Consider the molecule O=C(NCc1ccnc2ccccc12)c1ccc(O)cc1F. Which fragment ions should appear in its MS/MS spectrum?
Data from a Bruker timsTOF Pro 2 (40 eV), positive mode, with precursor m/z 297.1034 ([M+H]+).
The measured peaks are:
Peak m/z | relative abundance
:--- | :---
139.020 | 100
130.065 | 35
159.092 | 11
158.084 | 7
142.066 | 5
83.029 | 4
157.076 | 4
297.103 | 4
111.024 | 4
143.072 | 3
132.081 | 2
Ion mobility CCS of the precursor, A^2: 170.1
